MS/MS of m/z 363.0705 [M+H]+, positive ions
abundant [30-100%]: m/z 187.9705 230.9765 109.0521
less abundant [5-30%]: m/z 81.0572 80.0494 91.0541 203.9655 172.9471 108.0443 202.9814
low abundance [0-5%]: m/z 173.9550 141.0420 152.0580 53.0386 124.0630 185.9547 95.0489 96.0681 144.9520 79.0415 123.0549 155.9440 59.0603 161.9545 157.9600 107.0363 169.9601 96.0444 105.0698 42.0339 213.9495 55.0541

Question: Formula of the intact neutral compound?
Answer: C17H19BrN2O2
Question: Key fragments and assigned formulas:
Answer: 230.9765 C7H8BrN2O2+, 202.9814 C6H8BrN2O+, 187.9705 C6H7BrNO+, 172.9471 C5H4BrNO+, 109.0521 C6H7NO+, 108.0443 C6H6NO+, 81.0572 C5H7N+, 80.0494 C5H6N+
Question: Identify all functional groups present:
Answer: amide, benzene ring, pyridine, aryl bromide
Question: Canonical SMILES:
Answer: CCC(C)(NC(=O)c1cc(=O)n(C)cc1Br)c1ccccc1
Question: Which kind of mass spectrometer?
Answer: Orbitrap ID-X
Question: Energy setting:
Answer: NCE 60
